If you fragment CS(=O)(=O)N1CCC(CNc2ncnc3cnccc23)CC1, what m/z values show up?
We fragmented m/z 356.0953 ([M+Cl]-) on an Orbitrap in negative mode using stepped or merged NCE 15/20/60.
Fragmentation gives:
{78.9854, 2}
{93.9963, 5}
{145.0516, 40}
{242.1412, 34}
{320.1187, 100}
{356.0950, 17}
